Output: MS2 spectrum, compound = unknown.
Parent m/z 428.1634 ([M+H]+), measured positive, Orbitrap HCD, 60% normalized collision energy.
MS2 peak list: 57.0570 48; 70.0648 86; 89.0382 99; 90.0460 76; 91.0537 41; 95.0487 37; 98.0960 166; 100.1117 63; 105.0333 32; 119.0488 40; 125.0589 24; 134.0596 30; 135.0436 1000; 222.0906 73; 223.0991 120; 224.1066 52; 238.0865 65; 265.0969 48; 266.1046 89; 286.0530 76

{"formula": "C22H25N3O4S", "smiles": "COc1ccc(-c2nnc(-c3ccc(C)c(S(=O)(=O)N4CCCCCC4)c3)o2)cc1", "name": "1-{5-[5-(4-METHOXYPHENYL)-1,3,4-OXADIAZOL-2-YL]-2-METHYLBENZENESULFONYL}AZEPANE"}
